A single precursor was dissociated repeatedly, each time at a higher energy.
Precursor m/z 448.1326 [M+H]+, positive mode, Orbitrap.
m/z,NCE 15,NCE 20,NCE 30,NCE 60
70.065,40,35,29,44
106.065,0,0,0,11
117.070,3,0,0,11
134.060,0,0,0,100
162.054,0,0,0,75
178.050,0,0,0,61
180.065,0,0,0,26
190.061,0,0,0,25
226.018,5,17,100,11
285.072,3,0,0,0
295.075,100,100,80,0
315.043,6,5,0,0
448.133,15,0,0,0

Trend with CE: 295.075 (C13H15N2O4S+) dominant early, 134.060 (C8H8NO+) dominant late.
1. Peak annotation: 295.075 C13H15N2O4S+; 162.054 C9H8NO2+; 134.060 C8H8NO+; 106.065 C7H8N+; 70.065 C4H8N+
2. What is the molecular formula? C21H22FN3O5S
3. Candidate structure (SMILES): Cc1ccc(NC(=O)C2CCCN2S(=O)(=O)c2cc3c(cc2C)NC(=O)CO3)cc1F
